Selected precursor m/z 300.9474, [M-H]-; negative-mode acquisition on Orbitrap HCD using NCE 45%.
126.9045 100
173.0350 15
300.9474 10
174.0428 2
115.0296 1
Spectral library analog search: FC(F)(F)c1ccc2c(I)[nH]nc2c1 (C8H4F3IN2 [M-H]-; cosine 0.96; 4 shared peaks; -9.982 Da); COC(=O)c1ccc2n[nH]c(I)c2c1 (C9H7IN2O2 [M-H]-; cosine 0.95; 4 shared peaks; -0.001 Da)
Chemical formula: C9H7IN2O2
What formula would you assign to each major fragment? 173.0350 C9H5N2O2-; 126.9045 I-
Annotation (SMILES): COC(=O)c1ccc2c(I)[nH]nc2c1
What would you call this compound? Methyl 3-iodo-1H-indazole-6-carboxylate
